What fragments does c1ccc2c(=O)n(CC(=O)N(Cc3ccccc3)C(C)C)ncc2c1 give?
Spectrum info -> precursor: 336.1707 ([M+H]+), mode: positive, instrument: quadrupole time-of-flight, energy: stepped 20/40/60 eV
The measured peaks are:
| m/e | Rel. Int. | ion |
| :-: | :-: | :-: |
| 159.056 | 1000 | C9H7N2O+ |
| 91.055 | 620 | C7H7+ |
| 187.051 | 551 | C10H7N2O2+ |
| 132.045 | 232 | C8H6NO+ |
| 150.129 | 139 | C10H16N+ |
| 104.050 | 73 | C7H6N+ |
| 77.039 | 31 | C6H5+ |
| 130.029 | 26 | C8H4NO+ |
CCS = 178.6
